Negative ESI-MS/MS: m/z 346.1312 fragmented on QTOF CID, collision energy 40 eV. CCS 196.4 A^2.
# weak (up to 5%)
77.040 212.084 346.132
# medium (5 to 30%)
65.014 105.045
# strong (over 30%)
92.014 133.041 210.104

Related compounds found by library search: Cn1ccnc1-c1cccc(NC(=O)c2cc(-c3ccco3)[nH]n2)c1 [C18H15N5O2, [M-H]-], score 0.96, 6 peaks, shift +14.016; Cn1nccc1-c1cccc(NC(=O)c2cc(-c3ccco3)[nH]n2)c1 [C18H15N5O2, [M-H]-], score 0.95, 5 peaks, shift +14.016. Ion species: [M-H]-. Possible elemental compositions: C19H17N5O2 (+0.7 ppm), C9H23F2N7OS2 (+3.2 ppm), C13H27F2NO3S2 (-4.5 ppm), C13H28Cl2FN3S (+5.7 ppm), C14H25F4NS2 (+5.8 ppm); 63 CHNOPSFCl formulas within 10 ppm. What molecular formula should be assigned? C19H17N5O2. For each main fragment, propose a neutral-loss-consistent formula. 210.104 C13H12N3-; 133.041 C7H5N2O-; 105.045 C6H5N2-; 65.014 C3HN2-. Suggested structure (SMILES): c1cc(-n2nc(C)cc2C)ccc1NC(=O)c1cc(-c2ccco2)[nH]n1.
